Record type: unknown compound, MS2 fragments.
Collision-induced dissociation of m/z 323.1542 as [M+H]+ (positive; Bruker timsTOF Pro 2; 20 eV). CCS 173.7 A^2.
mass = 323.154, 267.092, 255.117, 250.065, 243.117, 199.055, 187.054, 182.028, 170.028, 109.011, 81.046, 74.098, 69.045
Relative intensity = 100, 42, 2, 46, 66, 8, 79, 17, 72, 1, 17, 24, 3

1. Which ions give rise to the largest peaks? 267.092 C11H15N4O2S+, 250.065 C11H12N3O2S+, 243.117 C11H19N2O2S+, 170.028 C7H8NO2S+, 74.098 C4H12N+
2. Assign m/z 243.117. C11H19N2O2S+
3. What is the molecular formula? C15H22N4O2S
4. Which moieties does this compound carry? secondary amine, sulfonamide, benzene ring, imidazole
5. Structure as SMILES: CC(C)(C)NS(=O)(=O)c1ccccc1CNCc1ncc[nH]1
